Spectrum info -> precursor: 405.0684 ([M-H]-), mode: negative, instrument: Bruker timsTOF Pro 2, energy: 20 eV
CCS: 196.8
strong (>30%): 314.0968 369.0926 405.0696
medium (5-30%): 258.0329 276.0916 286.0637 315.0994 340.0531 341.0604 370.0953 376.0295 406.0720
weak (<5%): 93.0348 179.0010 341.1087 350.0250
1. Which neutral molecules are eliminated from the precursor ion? ClH (hydrogen chloride) to 369.0926
2. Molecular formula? C19H19ClN2O4S
3. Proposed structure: O=C(NC1CCOc2ccccc21)c1ccc(Cl)c(S(=O)(=O)NC2CC2)c1
